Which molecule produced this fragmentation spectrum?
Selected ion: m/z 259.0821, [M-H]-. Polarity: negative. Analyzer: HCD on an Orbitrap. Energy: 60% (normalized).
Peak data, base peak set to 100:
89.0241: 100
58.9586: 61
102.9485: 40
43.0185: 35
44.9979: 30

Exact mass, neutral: 260.0896
Molecular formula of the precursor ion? C11H15O7-
Key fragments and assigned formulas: 89.0241 C3H5O3-; 44.9979 CHO2-; 43.0185 C2H3O-
What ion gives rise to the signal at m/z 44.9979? CHO2-
Which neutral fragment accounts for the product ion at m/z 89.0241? C8H10O4
What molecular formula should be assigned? C11H16O7
Degrees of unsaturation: 4
Name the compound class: Organic acids and derivatives > Carboxylic acids and derivatives > Dicarboxylic acids and derivatives
Detected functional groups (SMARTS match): carboxylic acid, ester, alcohol, methoxy
Structure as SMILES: COC(=O)C1=CC(O)C(O)C(OC(C)C(=O)O)C1
Substance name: 2-(5,6-dihydroxy-3-methoxycarbonylcyclohex-3-en-1-yl)oxypropanoic acid
